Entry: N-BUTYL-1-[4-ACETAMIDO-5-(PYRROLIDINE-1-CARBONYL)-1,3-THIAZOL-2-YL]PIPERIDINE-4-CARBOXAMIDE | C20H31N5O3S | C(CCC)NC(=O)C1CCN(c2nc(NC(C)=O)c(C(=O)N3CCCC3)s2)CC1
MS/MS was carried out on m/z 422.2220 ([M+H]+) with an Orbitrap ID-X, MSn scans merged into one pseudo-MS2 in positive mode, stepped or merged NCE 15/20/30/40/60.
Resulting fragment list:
250.064|1.000 C11H12N3O2S+
208.054|0.463 C9H10N3OS+
351.149|0.428 C16H23N4O3S+
309.138|0.328 C14H21N4O2S+
154.007|0.274 C5H4N3OS+
196.018|0.232 C7H6N3O2S+
74.096|0.204 C4H12N+
210.160|0.202
109.076|0.200 C6H9N2+
72.080|0.181 C4H10N+
278.060|0.141 C12H12N3O3S+
71.990|0.134
281.143|0.084 C13H21N4OS+
236.049|0.069 C10H10N3O2S+
180.059|0.067 C8H10N3S+
168.138|0.057 C10H18NO+
